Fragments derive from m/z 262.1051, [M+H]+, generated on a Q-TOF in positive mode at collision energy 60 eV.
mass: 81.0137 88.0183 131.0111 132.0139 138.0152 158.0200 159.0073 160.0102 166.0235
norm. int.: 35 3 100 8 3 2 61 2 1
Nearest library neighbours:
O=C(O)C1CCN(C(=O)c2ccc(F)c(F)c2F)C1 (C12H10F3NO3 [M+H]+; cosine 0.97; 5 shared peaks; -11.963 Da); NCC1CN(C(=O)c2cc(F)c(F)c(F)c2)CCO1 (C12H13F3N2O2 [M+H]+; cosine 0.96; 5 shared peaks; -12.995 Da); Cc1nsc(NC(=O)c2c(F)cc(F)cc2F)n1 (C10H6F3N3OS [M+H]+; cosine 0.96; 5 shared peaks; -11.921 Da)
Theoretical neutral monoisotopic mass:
261.0977
Identify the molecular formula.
C12H14F3NO2
Assigned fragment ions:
131.0111 C6H2F3+
Inferred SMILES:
CCC(C)(CO)NC(=O)c1cc(F)c(F)cc1F
